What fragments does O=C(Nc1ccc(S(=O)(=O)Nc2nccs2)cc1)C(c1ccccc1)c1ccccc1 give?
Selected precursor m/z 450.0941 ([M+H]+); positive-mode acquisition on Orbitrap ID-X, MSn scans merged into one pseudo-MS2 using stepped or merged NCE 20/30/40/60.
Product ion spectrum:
strong (>30%): 65.0383 92.0491 108.0441 140.0164 156.0114 167.0856
medium (5-30%): 53.0384 80.0491 100.0088 101.0167 105.0332 110.0598 152.0619 163.0542 164.0620 165.0698 166.0777 286.1233 350.0850 450.0946
